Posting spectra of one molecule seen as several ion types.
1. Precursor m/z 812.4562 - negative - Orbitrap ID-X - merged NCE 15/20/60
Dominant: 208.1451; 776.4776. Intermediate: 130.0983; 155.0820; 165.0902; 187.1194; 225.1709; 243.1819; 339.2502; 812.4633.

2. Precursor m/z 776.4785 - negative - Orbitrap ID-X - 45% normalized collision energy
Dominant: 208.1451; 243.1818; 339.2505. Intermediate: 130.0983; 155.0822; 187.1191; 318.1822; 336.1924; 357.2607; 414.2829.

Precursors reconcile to 777.4868 from 812.4562 as [M+Cl]-, 777.4858 from 776.4785 as [M-H]-.
Predicted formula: C36H63N11O8
Fragment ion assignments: from the [M-H]- precursor, 357.2607 C16H33N6O3-; 243.1818 C11H23N4O2-; 208.1451 C11H18N3O-; 187.1191 C7H15N4O2-; 155.0822 C7H11N2O2-
Any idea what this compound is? 2-furoyl-LIGRLO-amide
Proposed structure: CCC(C)C(NC(=O)C(CC(C)C)NC(=O)c1ccco1)C(=O)NCC(=O)NC(CCCN=C(N)N)C(=O)NC(CC(C)C)C(=O)NC(CCCN)C(N)=O
